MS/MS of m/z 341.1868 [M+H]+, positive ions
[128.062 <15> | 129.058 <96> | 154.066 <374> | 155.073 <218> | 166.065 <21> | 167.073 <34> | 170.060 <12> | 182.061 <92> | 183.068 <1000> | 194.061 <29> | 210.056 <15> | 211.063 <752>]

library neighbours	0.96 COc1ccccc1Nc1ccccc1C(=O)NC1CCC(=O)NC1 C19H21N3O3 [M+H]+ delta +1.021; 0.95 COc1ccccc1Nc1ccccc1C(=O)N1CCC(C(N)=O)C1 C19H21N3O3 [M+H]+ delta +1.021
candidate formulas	C20H24N2O3 (+2.4 ppm), C10H25FN8O2S (-2.9 ppm), C17H28N2O3S (-7.5 ppm); 41 CHNOPSFCl formulas within 10 ppm
formula	C20H24N2O3
smiles	COc1ccccc1Nc1ccccc1C(=O)N1CC(C)C(CO)C1
instrument	Bruker timsTOF Pro 2
collision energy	60 eV
ccs	182.6
